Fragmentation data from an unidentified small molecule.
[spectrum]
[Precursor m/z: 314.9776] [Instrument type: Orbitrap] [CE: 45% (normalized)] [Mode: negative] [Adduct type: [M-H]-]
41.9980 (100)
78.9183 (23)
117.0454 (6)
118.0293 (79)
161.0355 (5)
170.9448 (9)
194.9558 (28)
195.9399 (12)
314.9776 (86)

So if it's [M-H]-, the molecule itself is 314.9776 + 1.0073 = 315.9849 Da.
The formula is C14H9BrN2O2 (+0.4 ppm, RDBE 11).
Peak-by-peak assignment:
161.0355 C8H5N2O2-, loss of C6H3Br
117.0454 C7H5N2-, loss of C7H3BrO2
78.9183 Br-, loss of C14H8N2O2; bromide
41.9980 CNO-, loss of C13H8BrNO; cyanate
Which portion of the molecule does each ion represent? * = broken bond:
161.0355 *n1c(=O)[nH]c2ccccc2c1=O
The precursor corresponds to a C14H9BrN2O2 species with structure O=c1[nH]c2ccccc2c(=O)n1-c1ccc(Br)cc1.
